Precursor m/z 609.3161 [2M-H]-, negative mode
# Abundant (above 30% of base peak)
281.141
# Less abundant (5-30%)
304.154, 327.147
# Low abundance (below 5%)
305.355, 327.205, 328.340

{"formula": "C17H23NO4", "instrument": "Bruker timsTOF Pro 2", "collision_energy": "20 eV", "ccs": "241.2"}
